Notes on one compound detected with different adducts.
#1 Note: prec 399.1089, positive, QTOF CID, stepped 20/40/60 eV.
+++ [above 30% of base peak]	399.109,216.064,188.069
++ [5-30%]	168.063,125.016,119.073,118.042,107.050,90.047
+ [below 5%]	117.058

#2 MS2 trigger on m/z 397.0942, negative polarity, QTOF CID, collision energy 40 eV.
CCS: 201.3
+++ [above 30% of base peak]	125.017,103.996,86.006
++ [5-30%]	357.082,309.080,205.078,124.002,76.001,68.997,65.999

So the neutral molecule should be 398.1016 from 399.1089 as [M+H]+, 398.1015 from 397.0942 as [M-H]-.
FORMULA	C19H18ClF3N2O2
FRAGMENTS	from the [M+H]+ precursor, 216.064 C10H9F3NO+; 188.069 C9H9F3N+; 119.073 C8H9N+; 107.050 C7H7O+; 90.047 C7H6+
SMILES	c1(CN(C)C(=O)Cc2ccc(Cl)cc2)ccc(C(=O)NCC(F)(F)F)cc1
NAME	4-{[2-(4-chlorophenyl)-N-methylacetamido]methyl}-N-(2,2,2-trifluoroethyl)benzamide
